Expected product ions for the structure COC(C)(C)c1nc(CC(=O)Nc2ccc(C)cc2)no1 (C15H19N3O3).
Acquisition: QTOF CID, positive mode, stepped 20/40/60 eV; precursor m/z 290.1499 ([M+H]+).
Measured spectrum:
(73.0653 100)
(91.0546 8)
(93.0577 10)
(108.0811 29)
(218.0927 8)
(230.1288 7)
(240.1134 12)
(258.1240 15)
Collision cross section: 173.6
